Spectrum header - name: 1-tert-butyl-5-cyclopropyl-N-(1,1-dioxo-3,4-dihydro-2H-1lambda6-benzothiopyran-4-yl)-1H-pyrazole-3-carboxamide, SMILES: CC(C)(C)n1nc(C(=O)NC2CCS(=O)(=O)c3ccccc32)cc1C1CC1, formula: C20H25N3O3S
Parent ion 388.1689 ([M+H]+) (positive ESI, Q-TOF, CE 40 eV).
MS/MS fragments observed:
116.062 55
117.070 32
135.056 999
151.022 23
152.082 133
181.032 42
